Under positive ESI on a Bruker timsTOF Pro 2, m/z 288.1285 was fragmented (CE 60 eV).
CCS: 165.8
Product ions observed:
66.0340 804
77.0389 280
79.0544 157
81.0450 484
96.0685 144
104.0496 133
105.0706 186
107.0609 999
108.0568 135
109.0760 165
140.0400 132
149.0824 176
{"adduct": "[M+H]+", "fragments": "109.0760 C6H9N2+, 108.0568 C5H6N3+, 107.0609 C6H7N2+", "formula": "C14H17N5S", "smiles": "Cc1cc(Sc2nnc(C3CC3)n2C2CC2)nc(C)n1", "name": "4-[(4,5-dicyclopropyl-4H-1,2,4-triazol-3-yl)sulfanyl]-2,6-dimethylpyrimidine"}
